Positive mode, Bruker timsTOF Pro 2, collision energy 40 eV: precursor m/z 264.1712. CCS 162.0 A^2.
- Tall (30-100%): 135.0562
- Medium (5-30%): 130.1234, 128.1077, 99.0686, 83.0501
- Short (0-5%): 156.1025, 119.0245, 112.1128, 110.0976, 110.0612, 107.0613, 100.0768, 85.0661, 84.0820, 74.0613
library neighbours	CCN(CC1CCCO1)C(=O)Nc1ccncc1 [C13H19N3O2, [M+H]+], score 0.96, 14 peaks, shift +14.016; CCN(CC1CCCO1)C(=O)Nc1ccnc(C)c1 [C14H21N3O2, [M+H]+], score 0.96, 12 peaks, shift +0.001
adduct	[M+H]+
neutral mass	263.1634
candidate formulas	C7H21N9S (-0.5 ppm), C14H21N3O2 (+2.1 ppm), C13H26ClNO2 (-4.9 ppm), C9H22ClN7 (+5.3 ppm), C7H18FN9O (+7.9 ppm); 7 CHNOPSFCl formulas within 10 ppm
formula	C14H21N3O2
smiles	CCN(CC1CCCO1)C(=O)Nc1ccncc1C
